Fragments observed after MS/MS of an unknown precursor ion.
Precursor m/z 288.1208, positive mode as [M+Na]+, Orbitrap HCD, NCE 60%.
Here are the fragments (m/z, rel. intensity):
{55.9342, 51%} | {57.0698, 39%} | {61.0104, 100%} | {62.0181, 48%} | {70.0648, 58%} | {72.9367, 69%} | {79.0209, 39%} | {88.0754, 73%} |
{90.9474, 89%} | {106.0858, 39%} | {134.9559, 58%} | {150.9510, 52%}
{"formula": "C14H19NO4", "smiles": "N(C(=O)c1ccoc1C)C1CCCCCC1C(=O)O"}
